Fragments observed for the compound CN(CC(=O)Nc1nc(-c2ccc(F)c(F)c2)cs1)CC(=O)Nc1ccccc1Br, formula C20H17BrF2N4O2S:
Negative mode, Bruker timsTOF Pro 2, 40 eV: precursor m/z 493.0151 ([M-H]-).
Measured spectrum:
# Big peaks (> 30 %)
211.014
# Mid-size peaks (5–30 %)
78.918 [Br-] 169.960 [C6H5BrN-] 210.007 294.050
# Small peaks (≤ 5 %)
71.992 184.003 280.035
